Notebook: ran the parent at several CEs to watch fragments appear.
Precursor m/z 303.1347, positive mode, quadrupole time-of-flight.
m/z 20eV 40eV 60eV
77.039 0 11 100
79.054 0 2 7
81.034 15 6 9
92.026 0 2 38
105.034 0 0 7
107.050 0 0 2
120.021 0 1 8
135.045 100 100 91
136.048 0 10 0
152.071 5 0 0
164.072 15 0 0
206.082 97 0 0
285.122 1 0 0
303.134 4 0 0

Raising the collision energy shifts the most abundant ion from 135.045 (C8H7O2+) to 77.039 (C6H5+).
Q: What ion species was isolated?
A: [M+H]+
Q: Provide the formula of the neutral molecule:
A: C16H18N2O4
Q: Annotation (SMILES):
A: COc1ccccc1C(=O)NCCC(=O)NCc1ccco1
